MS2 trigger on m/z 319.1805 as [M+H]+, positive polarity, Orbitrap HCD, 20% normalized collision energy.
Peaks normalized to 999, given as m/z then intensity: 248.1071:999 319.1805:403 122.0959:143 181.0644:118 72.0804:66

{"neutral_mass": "318.1732", "candidate_formulas": "C21H22N2O (0.0 ppm), C11H20F2N8O (+1.3 ppm), C18H23FN2O2 (-3.6 ppm); 12 CHNOPSFCl formulas within 5 ppm", "formula": "C21H22N2O", "smiles": "C(#CCN1CCCC1)CNC(=O)c1ccc(-c2ccccc2)cc1"}
